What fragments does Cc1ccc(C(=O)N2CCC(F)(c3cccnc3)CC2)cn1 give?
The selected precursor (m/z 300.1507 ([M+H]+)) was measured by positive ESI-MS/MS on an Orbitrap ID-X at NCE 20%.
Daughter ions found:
120.0440 67 C7H6NO+
132.0804 13 C9H10N+
149.0706 8 C8H9N2O+
173.0708 4 C10H9N2O+
280.1444 100 C17H18N3O+
300.1506 86 C17H19FN3O+
